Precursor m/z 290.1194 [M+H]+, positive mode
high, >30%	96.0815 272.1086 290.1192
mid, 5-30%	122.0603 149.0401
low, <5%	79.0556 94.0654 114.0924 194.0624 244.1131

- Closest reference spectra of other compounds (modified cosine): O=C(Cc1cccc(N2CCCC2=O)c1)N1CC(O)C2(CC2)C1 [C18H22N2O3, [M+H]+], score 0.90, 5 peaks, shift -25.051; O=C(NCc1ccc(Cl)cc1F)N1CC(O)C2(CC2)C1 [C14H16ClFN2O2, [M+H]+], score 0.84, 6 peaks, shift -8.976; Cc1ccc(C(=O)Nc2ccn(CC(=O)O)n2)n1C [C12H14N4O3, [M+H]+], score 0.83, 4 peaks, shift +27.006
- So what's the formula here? C16H16FNO3
- Proper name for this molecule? 2-(6-fluoro-1-benzofuran-3-yl)-1-{7-hydroxy-5-azaspiro[2.4]heptan-5-yl}ethan-1-one
- Annotated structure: O=C(Cc1coc2cc(F)ccc12)N1CC(O)C2(CC2)C1
- Which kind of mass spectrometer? Bruker timsTOF Pro 2
- Which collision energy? 20 eV
- CCS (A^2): 166.3
